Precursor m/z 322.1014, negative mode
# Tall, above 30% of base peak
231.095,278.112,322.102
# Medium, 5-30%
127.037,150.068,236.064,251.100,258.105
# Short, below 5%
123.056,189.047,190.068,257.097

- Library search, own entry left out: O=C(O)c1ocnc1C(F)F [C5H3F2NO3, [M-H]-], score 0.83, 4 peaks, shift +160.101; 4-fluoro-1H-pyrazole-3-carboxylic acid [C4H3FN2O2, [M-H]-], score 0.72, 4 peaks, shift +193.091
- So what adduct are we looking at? [M-H]-
- Assigned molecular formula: C15H15F2N3O3
- What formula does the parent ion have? C15H14F2N3O3-
- Write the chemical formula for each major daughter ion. 278.112 C14H14F2N3O-; 258.105 C14H13FN3O-; 127.037 C7H5F2-
- Neutral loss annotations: CO2 (carbon dioxide) to 278.112
- Count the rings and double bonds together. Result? 9
- Structural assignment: Cc1cc(F)c(C(=O)Nc2cnn(C(C)(C)C(=O)O)c2)cc1F
- Which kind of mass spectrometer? Bruker timsTOF Pro 2
- CE: 20 eV
- Collision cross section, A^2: 166.8
